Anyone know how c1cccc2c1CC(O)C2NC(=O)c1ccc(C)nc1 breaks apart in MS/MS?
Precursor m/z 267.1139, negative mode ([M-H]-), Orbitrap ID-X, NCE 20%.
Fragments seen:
41.9981 2
44.9977 5
118.0657 37
135.0557 16
146.0604 16
239.1183 51
249.1026 95
267.1130 100
